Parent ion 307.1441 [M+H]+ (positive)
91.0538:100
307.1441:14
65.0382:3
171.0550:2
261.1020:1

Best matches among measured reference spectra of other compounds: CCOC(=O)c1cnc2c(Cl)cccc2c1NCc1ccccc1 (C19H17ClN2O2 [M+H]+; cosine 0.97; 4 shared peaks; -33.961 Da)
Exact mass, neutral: 306.1368
Best-fit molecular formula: C19H18N2O2
Peak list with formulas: 91.0538 C7H7+
What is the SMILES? CCOC(=O)c1cn(Cc2ccccc2)nc1-c1ccccc1
Instrument: Orbitrap ID-X
CE: stepped or merged NCE 20/30/60
